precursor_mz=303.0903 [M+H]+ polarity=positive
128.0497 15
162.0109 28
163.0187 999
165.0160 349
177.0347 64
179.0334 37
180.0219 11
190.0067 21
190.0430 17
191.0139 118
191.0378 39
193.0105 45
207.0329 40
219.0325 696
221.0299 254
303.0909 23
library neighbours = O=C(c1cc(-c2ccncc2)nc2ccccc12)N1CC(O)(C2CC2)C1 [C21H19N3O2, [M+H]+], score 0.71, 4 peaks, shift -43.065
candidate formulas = C16H15ClN2O2 (+2.7 ppm), C9H17F2N2O5P (-4.3 ppm), C11H15FN4O3S (-6.2 ppm), C11H21ClFO4P (-6.5 ppm), C13H15FO7 (+9.4 ppm); 53 CHNOPSFCl formulas within 10 ppm
formula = C16H15ClN2O2
groups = amide; alcohol; benzene ring; pyridine; piperidine; aryl chloride
smiles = O=C(c1ccnc2cc(Cl)ccc12)N1CCC2(O)CC2C1
instrument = Bruker timsTOF Pro 2
collision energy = 40 eV
ccs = 170.9
